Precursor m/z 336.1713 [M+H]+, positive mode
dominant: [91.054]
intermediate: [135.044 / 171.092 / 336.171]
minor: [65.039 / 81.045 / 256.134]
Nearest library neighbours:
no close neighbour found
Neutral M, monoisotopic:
335.1634
Candidate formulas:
C20H21N3O2 (+1.9 ppm), C15H22ClN7 (+4.5 ppm), C13H18FN9O (+6.5 ppm), C11H24F3N3O5 (-8.3 ppm), C18H20F3N3 (+9.2 ppm); 36 CHNOPSFCl formulas within 10 ppm
Deduce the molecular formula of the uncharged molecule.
C20H21N3O2
Substructure-indicative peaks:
135.044 = methylenedioxybenzyl or methoxybenzoyl, 91.054 = benzyl/tropylium
Structure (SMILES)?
COc1ccc(C(=O)N(C)Cc2cnn(Cc3ccccc3)c2)cc1
Instrument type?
Bruker timsTOF Pro 2
Energy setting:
stepped 20/40/60 eV
Collision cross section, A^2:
189.5
